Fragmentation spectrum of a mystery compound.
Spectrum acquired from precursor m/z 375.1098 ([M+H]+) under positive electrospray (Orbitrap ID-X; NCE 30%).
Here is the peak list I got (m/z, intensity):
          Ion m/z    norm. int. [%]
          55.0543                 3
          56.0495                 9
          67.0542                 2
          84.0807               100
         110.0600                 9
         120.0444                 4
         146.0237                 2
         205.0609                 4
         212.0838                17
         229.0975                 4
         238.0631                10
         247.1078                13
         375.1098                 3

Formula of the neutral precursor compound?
C19H19ClN2O4
In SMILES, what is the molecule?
c1(OC2CCN(C(=O)Nc3cccc(C(=O)O)c3)CC2)ccccc1Cl
